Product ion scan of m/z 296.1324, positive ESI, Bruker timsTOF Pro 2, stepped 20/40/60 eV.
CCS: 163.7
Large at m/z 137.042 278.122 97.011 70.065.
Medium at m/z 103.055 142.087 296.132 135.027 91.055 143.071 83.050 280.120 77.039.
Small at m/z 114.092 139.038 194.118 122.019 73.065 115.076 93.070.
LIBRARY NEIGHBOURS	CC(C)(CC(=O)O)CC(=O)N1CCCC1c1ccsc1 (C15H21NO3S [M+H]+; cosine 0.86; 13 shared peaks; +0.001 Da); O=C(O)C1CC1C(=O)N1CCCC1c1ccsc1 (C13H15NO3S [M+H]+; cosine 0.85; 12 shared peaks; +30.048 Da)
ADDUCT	[M+H]+
NEUTRAL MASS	295.1242
CANDIDATE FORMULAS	C8H21N7OS2 (+0.8 ppm), C15H21NO3S (+3.1 ppm), C12H20ClF2N3O (-4.0 ppm), C13H18FN5S (-5.3 ppm); 21 CHNOPSFCl formulas within 10 ppm
FORMULA	C15H21NO3S
PRECURSOR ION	C15H22NO3S+
FRAGMENTS	278.122 C15H20NO2S+; 143.071 C7H11O3+; 142.087 C7H12NO2+; 137.042 C8H9S+; 135.027 C8H7S+; 97.011 C5H5S+; 83.050 C5H7O+; 70.065 C4H8N+
SMILES	CC(C)(CC(=O)O)CC(=O)N1CCCC1c1cccs1
